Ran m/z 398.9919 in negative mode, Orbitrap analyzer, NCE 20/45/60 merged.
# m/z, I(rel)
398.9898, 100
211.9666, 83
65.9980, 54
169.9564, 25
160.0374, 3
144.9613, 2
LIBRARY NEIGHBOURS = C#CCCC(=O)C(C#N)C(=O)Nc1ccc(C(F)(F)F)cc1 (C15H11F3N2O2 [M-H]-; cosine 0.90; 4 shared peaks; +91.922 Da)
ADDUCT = [M-H]-
FORMULA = C17H9Cl2F3N2O2
PRECURSOR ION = C17H8Cl2F3N2O2-
SMILES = N#CC(C(=O)Nc1ccc(C(F)(F)F)cc1)=C(O)c1cc(Cl)cc(Cl)c1
NAME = TPC2-A1-N
